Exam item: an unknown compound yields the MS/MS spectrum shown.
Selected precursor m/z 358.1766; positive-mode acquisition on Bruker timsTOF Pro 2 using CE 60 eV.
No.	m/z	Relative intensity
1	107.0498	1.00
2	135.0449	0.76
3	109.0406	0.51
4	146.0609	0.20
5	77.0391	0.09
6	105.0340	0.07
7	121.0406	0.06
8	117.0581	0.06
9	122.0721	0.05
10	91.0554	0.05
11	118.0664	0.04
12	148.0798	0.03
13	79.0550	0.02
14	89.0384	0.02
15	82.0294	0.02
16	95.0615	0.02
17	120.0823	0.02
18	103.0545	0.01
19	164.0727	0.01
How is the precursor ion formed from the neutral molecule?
[M+H]+
Formula:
C19H23N3O4
Annotated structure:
Cc1c(C(=O)N(C)Cc2ccc(C(=O)O)cc2)cnn1C1CCOCC1
